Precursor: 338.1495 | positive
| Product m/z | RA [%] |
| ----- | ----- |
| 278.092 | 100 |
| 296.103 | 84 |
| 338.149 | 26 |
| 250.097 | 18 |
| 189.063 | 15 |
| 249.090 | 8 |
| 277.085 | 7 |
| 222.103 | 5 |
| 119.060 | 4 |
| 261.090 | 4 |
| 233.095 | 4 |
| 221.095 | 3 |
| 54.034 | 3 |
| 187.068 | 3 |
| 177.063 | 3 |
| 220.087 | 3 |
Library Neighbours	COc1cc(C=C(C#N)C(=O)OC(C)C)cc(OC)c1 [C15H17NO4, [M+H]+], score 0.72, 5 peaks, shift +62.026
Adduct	[M+H]+
Candidate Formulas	C17H21F2N3S (-0.6 ppm), C19H19N3O3 (-1.2 ppm), C14H20ClN7O (+1.3 ppm), C14H19F4N3O2 (+2.6 ppm), C12H24FN5OS2 (+4.7 ppm); 24 CHNOPSFCl formulas within 5 ppm
Formula	C19H19N3O3
Precursor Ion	C19H20N3O3+
Smiles	Cc1ccc2c(Nc3ccc(O)cc3)c(C(=O)OC(C)C)cnc2n1
Name	PROPAN-2-YL 4-[(4-HYDROXYPHENYL)AMINO]-7-METHYL-1,8-NAPHTHYRIDINE-3-CARBOXYLATE
Instrument	Orbitrap ID-X, MSn scans merged into one pseudo-MS2
Collision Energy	merged NCE 20/30/40/60
